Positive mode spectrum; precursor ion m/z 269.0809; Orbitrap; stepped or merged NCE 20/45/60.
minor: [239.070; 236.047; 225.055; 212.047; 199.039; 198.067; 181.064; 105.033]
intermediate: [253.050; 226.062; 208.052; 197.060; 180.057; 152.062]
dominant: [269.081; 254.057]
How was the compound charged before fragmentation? [M+H]+
Mass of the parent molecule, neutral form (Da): 268.0736
Fragment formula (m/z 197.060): C13H9O2+
Any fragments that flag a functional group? 105.033 = benzoyl
Candidate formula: C16H12O4
Compound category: Anthracenes
Classification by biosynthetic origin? Polyketides / Polycyclic aromatic polyketides
SMILES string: COc1c(C)c(O)cc2c1C(=O)c1ccccc1C2=O
Identify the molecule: Rubiadin 1-methyl ether
Detected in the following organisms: Morinda lucida, Morinda citrifolia, Gynochthodes officinalis, Prismatomeris tetrandra, among others
